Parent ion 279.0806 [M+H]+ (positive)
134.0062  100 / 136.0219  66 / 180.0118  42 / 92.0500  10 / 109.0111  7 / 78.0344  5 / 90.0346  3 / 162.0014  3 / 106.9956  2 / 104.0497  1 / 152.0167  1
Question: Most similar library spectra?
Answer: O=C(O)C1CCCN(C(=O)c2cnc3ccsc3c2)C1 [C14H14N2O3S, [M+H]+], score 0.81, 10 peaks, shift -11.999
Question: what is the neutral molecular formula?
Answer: C13H14N2O3S
Question: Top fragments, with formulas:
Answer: 180.0118 C8H6NO2S+, 136.0219 C7H6NS+, 134.0062 C7H4NS+
Question: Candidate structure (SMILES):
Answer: CC(C)NC(=O)COC(=O)c1cnc2ccsc2c1
Question: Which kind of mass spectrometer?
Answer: Bruker timsTOF Pro 2
Question: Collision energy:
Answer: 60 eV
Question: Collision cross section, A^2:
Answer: 169.1
